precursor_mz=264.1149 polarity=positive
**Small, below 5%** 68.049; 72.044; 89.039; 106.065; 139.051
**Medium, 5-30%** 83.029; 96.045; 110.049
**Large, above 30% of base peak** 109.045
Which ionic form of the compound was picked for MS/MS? [M+H]+. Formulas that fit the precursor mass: C5H16ClF2N7O (+1.3 ppm), C13H14FN3O2 (+2.4 ppm), C11H19FNO3P (-3.9 ppm); 15 CHNOPSFCl formulas within 10 ppm. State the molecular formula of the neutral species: C13H14FN3O2. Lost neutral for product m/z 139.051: C7H8FN. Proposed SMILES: c1(F)ccc(CNC(=O)NCc2cc(C)no2)cc1. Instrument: Bruker timsTOF Pro 2. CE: 40 eV. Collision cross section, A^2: 159.2.
